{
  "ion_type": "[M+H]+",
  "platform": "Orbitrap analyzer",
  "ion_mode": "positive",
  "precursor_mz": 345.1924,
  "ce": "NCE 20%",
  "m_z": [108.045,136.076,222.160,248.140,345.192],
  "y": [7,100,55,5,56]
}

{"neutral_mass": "344.1848", "candidate_formulas": "C18H24N4O3 (+0.8 ppm), C15H25FN4O4 (-2.5 ppm), C14H28F3N2O2P (+3.1 ppm), C12H25N8O2P (+3.8 ppm); 22 CHNOPSFCl formulas within 5 ppm", "formula": "C18H24N4O3", "smiles": "CCOc1ccc(CN2CCC(NC(=O)NCc3ccco3)C2)cn1", "name": "3-{1-[(6-ETHOXYPYRIDIN-3-YL)METHYL]PYRROLIDIN-3-YL}-1-[(FURAN-2-YL)METHYL]UREA"}
